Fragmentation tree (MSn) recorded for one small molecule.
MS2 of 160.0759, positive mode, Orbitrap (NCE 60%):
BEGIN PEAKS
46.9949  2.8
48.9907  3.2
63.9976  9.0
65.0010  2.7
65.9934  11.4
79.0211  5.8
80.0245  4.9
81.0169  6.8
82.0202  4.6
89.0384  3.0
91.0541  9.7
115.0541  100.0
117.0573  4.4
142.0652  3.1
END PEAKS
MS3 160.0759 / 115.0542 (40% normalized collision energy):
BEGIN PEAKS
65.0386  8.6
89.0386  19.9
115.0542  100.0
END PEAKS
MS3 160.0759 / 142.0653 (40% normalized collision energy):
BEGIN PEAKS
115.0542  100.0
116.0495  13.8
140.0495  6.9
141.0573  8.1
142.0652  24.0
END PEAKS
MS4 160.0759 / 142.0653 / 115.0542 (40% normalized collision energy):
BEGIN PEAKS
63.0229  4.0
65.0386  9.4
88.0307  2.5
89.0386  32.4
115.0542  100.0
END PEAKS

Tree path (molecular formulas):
C10H10NO+, minus CH3NO gives C9H7+
C10H10NO+, minus H2O gives C10H8N+, minus CHN gives C9H7+
1. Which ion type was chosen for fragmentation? [M+H]+
2. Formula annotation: C10H9NO
3. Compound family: Indanones
4. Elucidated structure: NC=C1Cc2ccccc2C1=O
5. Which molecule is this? Drinidene
